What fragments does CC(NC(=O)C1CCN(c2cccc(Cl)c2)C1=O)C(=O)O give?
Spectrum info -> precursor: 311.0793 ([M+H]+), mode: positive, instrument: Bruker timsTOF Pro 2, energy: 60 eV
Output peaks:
strong (>30%): 111.000 [C6H4Cl+] 130.066 [C9H8N+] 131.074 [C9H9N+] 138.011 [C7H5ClN+]
medium (5-30%): 103.056 [C8H7+] 117.059 [C8H7N+] 125.016 [C7H6Cl+] 166.006 [C8H5ClNO+] 166.043 [C9H9ClN+] 194.039 [C10H9ClNO+] 222.032 [C11H9ClNO2+]
weak (<5%): 75.024 [C6H3+] 77.040 [C6H5+] 91.055 104.050 [C7H6N+] 126.011 [C6H5ClN+] 139.033 [C8H8Cl+] 151.019 152.025 164.024
CCS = 173.4
